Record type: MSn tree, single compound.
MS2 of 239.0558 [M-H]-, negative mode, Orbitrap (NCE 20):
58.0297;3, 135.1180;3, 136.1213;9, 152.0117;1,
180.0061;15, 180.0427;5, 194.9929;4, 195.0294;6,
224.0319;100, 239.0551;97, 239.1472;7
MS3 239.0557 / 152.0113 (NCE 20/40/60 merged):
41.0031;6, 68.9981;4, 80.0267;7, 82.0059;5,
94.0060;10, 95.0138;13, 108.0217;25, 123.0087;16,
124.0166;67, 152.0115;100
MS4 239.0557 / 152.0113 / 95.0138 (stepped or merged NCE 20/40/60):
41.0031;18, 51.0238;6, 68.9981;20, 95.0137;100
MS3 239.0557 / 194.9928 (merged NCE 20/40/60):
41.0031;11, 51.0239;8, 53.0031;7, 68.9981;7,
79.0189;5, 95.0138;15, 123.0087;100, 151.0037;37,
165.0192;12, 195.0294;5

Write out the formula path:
C11H11O6-, minus C4H7O2 gives C7H4O4-, minus C2HO2 gives C5H3O2-
C11H11O6-, minus C3H8 gives C8H3O6-
1. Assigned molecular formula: C11H12O6
2. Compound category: Benzoic acids and derivatives
3. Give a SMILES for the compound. CC(O)C1OC(=O)c2cc(O)c(OC)c(O)c21
